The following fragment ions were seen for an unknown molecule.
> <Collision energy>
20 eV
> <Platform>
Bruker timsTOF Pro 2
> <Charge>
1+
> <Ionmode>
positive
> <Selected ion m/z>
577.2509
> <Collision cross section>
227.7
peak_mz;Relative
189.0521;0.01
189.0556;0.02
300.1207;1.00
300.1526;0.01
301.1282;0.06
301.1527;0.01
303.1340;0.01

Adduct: [2M+Na]+
Formula: C15H19NO4
Smiles: COCc1cccc(C(=O)N(C2CC2)C(C)C(=O)O)c1
